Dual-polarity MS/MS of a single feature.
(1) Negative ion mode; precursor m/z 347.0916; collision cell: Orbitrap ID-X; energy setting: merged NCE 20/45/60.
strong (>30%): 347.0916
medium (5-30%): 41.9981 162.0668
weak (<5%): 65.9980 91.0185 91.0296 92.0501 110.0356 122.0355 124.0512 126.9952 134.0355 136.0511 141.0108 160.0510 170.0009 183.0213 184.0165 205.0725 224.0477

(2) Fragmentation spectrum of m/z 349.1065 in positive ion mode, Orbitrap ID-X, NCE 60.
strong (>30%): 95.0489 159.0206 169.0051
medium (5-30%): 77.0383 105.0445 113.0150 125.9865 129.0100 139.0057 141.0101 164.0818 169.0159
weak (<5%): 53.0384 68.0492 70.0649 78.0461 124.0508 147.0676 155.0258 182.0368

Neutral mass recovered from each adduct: 348.0989 from 347.0916 as [M-H]-, 348.0992 from 349.1065 as [M+H]+.
- From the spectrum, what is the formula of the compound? C16H17ClN4O3
- Formula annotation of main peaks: from the [M+H]+ precursor, 169.0051 C8H6ClO2+; 164.0818 C8H10N3O+; 129.0100 C6H6ClO+; 113.0150 C6H6Cl+; 77.0383 C6H5+
- Inferred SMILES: COc1cc(C(=O)NC2CCN(c3cc(=O)[nH]cn3)C2)ccc1Cl
